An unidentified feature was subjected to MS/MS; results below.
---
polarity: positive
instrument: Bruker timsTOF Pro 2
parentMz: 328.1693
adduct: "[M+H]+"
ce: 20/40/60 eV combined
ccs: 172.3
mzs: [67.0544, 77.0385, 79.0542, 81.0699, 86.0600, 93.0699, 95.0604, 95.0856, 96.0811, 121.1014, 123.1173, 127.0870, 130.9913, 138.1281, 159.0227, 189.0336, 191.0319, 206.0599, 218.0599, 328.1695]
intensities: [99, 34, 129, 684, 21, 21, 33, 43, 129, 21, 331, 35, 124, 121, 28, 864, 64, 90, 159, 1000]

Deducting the [M+H]+ adduct from the precursor gives 328.1693 - 1.0073 = 327.1620 Da.
Note: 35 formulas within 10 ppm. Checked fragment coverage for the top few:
C13H19F2N7O +0.3 ppm, 94%
C15H22F5NO -0.4 ppm, 95%
C15H25N3O3S +1.1 ppm, 98%
Anyone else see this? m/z 127.0870 fits C6H11N2O+ from C15H25N3O3S but nothing from C15H22F5NO.
C15H25N3O3S was retained as the molecular formula: +1.1 ppm, RDBE 5, best fragment agreement.
Taking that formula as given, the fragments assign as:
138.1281 C9H16N+, loss of C6H10N2O3S
130.9913 C3H3N2O2S+, loss of C12H23NO
127.0870 C6H11N2O+, loss of C9H15NO2S
123.1173 C9H15+, loss of C6H11N3O3S
96.0811 C6H10N+, loss of C9H16N2O3S
95.0856 C7H11+, loss of C8H15N3O3S
81.0699 C6H9+, loss of C9H17N3O3S
79.0542 C6H7+, loss of C9H19N3O3S
67.0544 C5H7+, loss of C10H19N3O3S
Give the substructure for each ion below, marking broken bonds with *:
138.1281 *N1CCCC2CCCCC21
130.9913 *n1cc(S(*)(=O)=O)cn1
127.0870 *c1cnn(CCOC)c1
123.1173 *CCCC1CCCCC1*
Conclusion: (4aR,8aR)-1-{[1-(2-methoxyethyl)-1H-pyrazol-4-yl]sulfonyl}-decahydroquinoline, C15H25N3O3S, COCCn1cc(S(=O)(=O)N2CCCC3CCCCC32)cn1.
